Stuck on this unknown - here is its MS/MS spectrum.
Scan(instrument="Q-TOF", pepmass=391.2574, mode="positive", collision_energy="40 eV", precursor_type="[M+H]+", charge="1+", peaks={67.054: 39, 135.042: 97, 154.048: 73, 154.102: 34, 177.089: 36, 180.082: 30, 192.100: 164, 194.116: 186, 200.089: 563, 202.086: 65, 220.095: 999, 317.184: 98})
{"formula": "C20H33F3N2O2", "smiles": "C1C(CCNC(=O)N2CCC(C(F)(F)F)C3(CCC3)C2)CC1OC(C)(C)C"}
